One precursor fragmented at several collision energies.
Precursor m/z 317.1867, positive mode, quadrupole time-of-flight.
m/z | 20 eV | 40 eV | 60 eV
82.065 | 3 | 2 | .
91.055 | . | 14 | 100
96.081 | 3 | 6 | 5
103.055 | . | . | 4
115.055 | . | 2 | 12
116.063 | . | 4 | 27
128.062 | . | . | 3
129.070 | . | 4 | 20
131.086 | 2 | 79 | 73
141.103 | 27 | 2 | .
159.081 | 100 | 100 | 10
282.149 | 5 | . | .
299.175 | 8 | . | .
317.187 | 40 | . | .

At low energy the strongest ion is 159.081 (C11H11O+), but at high energy 91.055 (C7H7+) outgrows it.
1. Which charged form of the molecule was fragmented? [M+H]+
2. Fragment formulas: 159.081 C11H11O+; 141.103 C7H13N2O+; 131.086 C10H11+; 129.070 C10H9+; 116.063 C9H8+; 115.055 C9H7+; 91.055 C7H7+
3. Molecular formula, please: C18H24N2O3
4. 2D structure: NC(=O)CC1(O)CCCN(C(=O)c2cccc3c2CCCC3)C1
